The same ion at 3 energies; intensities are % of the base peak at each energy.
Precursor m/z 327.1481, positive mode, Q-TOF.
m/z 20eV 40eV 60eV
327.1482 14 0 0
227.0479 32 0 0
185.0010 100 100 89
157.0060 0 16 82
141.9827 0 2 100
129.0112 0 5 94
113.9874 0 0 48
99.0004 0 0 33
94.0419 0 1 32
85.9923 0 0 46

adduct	[M+H]+
fragments	227.0479 C11H12ClO3+, 185.0010 C8H6ClO3+, 157.0060 C7H6ClO2+, 129.0112 C6H6ClO+
formula	C16H23ClN2O3
smiles	COc1cc(C(=O)N2CCNC(C)C2)cc(Cl)c1OC(C)C
